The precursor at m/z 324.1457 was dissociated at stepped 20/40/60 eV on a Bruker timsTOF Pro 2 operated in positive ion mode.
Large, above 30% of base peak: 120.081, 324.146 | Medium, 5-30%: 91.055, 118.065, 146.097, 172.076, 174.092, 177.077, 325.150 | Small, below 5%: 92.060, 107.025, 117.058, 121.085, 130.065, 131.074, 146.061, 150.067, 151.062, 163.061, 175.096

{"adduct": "[M+H]+", "candidate_formulas": "C17H17N5O2 (+0.6 ppm), C11H22ClF4N3O (-1.0 ppm), C12H20F3N5S (-2.3 ppm), C14H23F2NO3S (+5.4 ppm), C8H20F3N5O5 (-10.0 ppm); 34 CHNOPSFCl formulas within 10 ppm", "formula": "C17H17N5O2", "fragments": "177.077 C8H9N4O+; 174.092 C11H12NO+; 120.081 C8H10N+", "smiles": "Cc1ccc(N2CCC(Nc3ncnc4onc(C)c34)C2=O)cc1"}
